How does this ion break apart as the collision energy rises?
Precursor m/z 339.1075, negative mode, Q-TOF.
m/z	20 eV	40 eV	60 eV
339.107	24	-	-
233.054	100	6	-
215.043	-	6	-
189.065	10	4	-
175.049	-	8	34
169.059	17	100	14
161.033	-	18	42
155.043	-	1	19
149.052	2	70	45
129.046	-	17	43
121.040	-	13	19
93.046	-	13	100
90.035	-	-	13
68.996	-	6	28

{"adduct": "[M-H]-", "fragments": "175.049 C7H6F3N2-; 169.059 C8H7F2N2-; 161.033 C6H4F3N2-; 155.043 C7H5F2N2-; 149.052 C8H6FN2-; 129.046 C8H5N2-; 121.040 C6H5N2O-; 93.046 C5H5N2-", "formula": "C15H15F3N4O2", "smiles": "O=C(Cn1nc(C(F)(F)F)c2c1CCC2)Nc1cnccc1CO"}
